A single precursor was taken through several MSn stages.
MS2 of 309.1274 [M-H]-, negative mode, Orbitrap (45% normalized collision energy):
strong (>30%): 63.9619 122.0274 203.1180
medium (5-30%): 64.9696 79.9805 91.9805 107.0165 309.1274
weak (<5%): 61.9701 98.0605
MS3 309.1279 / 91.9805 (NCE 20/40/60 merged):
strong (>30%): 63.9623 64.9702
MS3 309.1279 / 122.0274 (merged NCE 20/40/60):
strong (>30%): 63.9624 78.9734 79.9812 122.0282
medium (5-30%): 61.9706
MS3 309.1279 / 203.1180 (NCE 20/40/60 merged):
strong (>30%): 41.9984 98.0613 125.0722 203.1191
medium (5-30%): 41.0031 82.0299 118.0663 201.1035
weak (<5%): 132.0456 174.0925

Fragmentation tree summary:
C15H21N2O3S-, minus C14H19NO gives CH2NO2S-
C15H21N2O3S-, minus C12H13NO gives C3H8NO2S-
C15H21N2O3S-, minus C3H6O2S gives C12H15N2O-
Question: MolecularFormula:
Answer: C15H22N2O3S
Question: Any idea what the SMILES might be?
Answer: CCCS(=O)(=O)NCC1CC(=O)N(Cc2ccccc2)C1
